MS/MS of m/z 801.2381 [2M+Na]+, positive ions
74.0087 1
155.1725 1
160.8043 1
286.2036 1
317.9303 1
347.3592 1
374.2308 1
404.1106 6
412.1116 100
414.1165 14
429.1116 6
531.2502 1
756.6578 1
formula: C19H23N3O2S2
groups: amide, thiophene, thiazole
smiles: CCCC(NC(=O)c1scnc1C1CC1)C(=O)N1CCc2sccc2C1
instrument: Bruker timsTOF Pro 2
collision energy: 20 eV
ccs: 265.8
